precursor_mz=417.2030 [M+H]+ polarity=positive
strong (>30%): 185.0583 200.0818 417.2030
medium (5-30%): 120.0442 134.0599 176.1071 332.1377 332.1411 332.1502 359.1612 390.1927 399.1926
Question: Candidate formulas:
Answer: C23H32N2OS2 (+0.3 ppm), C23H24N6O2 (-0.8 ppm), C28H26F2O (+1.3 ppm), C25H27F3O2 (-1.4 ppm), C15H26ClFN10O (-1.5 ppm); 64 CHNOPSFCl formulas within 5 ppm
Question: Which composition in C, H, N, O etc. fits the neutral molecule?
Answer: C23H24N6O2
Question: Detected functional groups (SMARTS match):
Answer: lactam, alcohol, aniline nitrogen, benzene ring, piperidine, pyrimidine
Question: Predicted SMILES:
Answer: CN1c2ccccc2C(=O)Nc2cnc(Nc3ccc(N4CCC(O)CC4)cc3)nc21
Question: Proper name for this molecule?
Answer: XMD16-5
Question: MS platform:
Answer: Orbitrap ID-X, MSn scans merged into one pseudo-MS2
Question: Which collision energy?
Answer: NCE 20/40/45/60 merged
